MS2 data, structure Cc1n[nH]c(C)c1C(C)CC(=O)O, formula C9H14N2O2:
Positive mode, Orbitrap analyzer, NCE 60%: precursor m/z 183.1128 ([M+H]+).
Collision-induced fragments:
42.034 26
43.018 20 C2H3O+
45.034 26 C2H5O+
55.054 9 C4H7+
56.049 28
57.070 12 C4H9+
67.042 16
68.049 21
80.049 7 C5H6N+
82.065 19
83.060 8 C4H7N2+
83.073 9
97.076 53 C5H9N2+
109.039 10
123.092 100 C7H11N2+
127.050 19
